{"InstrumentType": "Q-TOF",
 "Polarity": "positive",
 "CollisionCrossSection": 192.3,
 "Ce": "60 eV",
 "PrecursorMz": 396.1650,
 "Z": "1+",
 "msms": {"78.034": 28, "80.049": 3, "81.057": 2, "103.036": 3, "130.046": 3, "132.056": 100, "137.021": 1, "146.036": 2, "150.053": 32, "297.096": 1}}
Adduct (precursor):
[M+H]+
Candidate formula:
C18H20F3N5O2
Write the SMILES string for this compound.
CN(C(=O)CN1CCC(c2nc(-c3ccncc3)no2)(C(F)(F)F)C1)C1CC1
